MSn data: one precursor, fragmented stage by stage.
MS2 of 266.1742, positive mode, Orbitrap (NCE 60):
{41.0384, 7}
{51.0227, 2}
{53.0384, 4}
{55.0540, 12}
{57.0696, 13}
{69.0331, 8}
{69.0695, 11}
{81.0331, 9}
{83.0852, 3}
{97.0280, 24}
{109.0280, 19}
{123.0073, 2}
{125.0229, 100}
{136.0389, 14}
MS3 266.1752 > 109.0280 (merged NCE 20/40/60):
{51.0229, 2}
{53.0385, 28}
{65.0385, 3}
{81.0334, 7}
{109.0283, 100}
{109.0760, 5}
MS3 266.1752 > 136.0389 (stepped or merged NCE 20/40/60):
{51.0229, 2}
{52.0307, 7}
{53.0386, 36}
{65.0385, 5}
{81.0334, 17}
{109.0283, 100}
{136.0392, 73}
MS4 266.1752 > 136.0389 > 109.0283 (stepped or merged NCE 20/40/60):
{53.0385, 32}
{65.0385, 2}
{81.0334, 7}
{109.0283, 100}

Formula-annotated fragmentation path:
C15H24NO3+ -(C9H19NO)-> C6H5O2+
C15H24NO3+ -(C8H18O)-> C7H6NO2+ -(CHN)-> C6H5O2+
Q: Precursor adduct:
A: [M+H]+
Q: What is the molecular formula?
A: C15H23NO3
Q: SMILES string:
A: CC(C)(C)CC1CCCN1Cc1ccoc1C(=O)O
